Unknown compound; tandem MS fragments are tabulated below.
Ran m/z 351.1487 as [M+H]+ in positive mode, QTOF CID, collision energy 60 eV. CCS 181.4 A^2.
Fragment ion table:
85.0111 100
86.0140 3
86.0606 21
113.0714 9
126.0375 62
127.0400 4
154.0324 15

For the [M+H]+ case the neutral comes to 351.1487 - 1.0073 = 350.1414 Da.
Elemental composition C16H22N4O3S (+0.5 ppm, RDBE 8), picked from 71 formulas within 10 ppm.
Sub-formulas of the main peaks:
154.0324 C7H8NOS+, loss of C9H15N3O2
126.0375 C6H8NS+, loss of C10H15N3O3
113.0714 C5H9N2O+, loss of C11H14N2O2S
86.0606 C4H8NO+, loss of C12H15N3O2S
Annotation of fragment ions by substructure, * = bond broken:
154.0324 *C(=O)Cc1nc(C)sc1C
126.0375 *Cc1nc(C)sc1C
113.0714 *c1nnc(C(C)C)o1
86.0606 *C1COCCN1*
The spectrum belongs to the C16H22N4O3S compound Cc1nc(CC(=O)N2CCOCC2c2nnc(C(C)C)o2)c(C)s1.
